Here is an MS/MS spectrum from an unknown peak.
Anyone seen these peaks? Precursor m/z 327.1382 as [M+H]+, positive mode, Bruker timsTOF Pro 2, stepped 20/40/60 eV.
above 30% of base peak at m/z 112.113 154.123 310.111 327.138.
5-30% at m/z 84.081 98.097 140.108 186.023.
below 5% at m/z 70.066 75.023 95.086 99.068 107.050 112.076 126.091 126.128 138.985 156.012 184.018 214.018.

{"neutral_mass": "326.1300", "precursor_ion": "C15H23N2O4S+", "fragments": "310.111 C15H20NO4S+; 186.023 C7H8NO3S+; 154.123 C9H16NO+; 112.113 C7H14N+; 98.097 C6H12N+", "neutral_losses": "H3N (ammonia) to 310.111", "diagnostic_ions": "84.081 = tetrahydropyridinium (piperidine type)", "formula": "C15H22N2O4S", "rdbe": "6", "groups": "amide; sulfonamide; benzene ring; piperidine", "name": "4-[2-(2,6-dimethylpiperidin-1-yl)-2-oxoethoxy]benzene-1-sulfonamide", "smiles": "CC1CCCC(C)N1C(=O)COc1ccc(S(N)(=O)=O)cc1"}
